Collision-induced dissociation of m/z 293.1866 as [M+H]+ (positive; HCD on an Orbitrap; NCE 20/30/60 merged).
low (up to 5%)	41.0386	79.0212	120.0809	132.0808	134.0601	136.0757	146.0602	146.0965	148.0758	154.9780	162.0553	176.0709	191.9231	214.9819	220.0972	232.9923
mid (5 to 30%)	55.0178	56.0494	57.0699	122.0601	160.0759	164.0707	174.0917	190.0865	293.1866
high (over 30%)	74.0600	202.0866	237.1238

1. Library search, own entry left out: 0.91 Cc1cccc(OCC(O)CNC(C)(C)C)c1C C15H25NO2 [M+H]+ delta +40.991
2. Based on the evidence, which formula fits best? C16H24N2O3
3. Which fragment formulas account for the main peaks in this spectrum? 237.1238 C12H17N2O3+, 202.0866 C12H12NO2+, 174.0917 C11H12NO+, 164.0707 C9H10NO2+, 122.0601 C7H8NO+, 74.0600 C3H8NO+, 57.0699 C4H9+, 56.0494 C3H6N+
4. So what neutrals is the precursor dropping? C4H8 (butene) to 237.1238
5. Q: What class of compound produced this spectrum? Hydroquinolines
6. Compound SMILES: CC(C)(C)NCC(O)COc1cccc2c1CCC(=O)N2
7. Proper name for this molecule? Carteolol
